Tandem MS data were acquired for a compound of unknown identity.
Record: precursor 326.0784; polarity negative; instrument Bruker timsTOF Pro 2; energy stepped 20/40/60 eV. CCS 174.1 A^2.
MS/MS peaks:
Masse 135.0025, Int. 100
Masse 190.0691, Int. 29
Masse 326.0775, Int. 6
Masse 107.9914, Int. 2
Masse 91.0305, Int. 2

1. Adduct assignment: [M-H]-
2. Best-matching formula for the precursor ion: C14H14F2N3O2S-
3. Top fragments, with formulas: 135.0025 C6H3N2S-
4. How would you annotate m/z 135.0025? C6H3N2S-
5. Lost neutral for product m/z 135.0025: C8H11F2NO2
6. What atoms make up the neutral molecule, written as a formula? C14H15F2N3O2S
7. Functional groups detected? amide, alcohol, pyridine, thiazole
8. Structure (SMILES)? O=C(NCC1(O)CCC(F)(F)CC1)c1nc2cccnc2s1
